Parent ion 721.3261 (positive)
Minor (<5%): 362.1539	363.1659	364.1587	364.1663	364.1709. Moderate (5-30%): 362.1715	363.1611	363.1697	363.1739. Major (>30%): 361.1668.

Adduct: [2M+H]+
Formula: C20H25ClN2O2
Instrument: Bruker timsTOF Pro 2
Collision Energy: 20 eV
